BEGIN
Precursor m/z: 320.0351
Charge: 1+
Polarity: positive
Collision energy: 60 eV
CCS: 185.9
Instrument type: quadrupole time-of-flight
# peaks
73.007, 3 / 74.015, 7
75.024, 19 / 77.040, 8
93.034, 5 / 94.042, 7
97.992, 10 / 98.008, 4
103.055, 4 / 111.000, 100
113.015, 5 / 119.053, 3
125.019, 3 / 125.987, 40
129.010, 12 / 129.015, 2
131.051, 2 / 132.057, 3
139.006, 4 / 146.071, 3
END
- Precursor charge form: [M+H]+
- Which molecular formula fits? C12H14ClNO5S
- Can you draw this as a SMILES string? O=S(=O)(c1ccc(Cl)cc1OC)N(CC=C)CC(=O)O
- Name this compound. 2-[N-(prop-2-en-1-yl)-4-chloro-2-methoxybenzenesulfonamido]acetic acid
